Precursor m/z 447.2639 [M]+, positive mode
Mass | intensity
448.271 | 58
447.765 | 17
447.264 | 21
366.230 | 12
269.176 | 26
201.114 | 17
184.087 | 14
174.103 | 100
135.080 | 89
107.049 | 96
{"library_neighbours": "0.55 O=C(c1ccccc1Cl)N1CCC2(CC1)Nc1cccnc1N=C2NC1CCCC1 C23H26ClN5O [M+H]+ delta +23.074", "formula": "C26H33N5O2", "fragments": "269.176 C16H21N4+; 201.114 C11H13N4+; 174.103 C10H12N3+; 135.080 C9H11O+; 107.049 C7H7O+", "class": "Benzene and substituted derivatives", "smiles": "CCOc1ccc(CC(=O)N2CCC3(CC2)Nc2cccnc2N=C3NC2CCCC2)cc1", "name": "1-[3'-(CYCLOPENTYLAMINO)-1'H-SPIRO[PIPERIDINE-4,2'-PYRIDO[2,3-B]PYRAZIN]-1-YL]-2-(4-ETHOXYPHENYL)ETHAN-1-ONE", "instrument": "Orbitrap ID-X", "collision_energy": "merged NCE 20/45/60"}
